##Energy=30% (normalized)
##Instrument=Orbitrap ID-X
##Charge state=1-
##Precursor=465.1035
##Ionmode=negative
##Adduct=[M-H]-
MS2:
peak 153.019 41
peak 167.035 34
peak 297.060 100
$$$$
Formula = C21H22O12
Class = Phenylpropanoids and polyketides > Tannins > Hydrolyzable tannins
Groups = carboxylic acid; ester; phenol; alcohol; methoxy; glycoside; benzene ring
Smiles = OC(=O)c1ccc(OC2OC(COC(=O)c3ccc(O)c(O)c3)C(O)C(O)C2O)c(OC)c1
